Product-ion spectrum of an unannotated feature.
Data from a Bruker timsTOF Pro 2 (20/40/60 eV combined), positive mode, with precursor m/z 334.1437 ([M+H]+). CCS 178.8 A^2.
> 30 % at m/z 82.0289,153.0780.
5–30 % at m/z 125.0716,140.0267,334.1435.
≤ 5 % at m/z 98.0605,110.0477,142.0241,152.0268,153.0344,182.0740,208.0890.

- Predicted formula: C16H20ClN5O
- Structure, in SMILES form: Clc1ccc(N2CCN(C(=O)c3cn(C)nn3)C(C)(C)C2)cc1
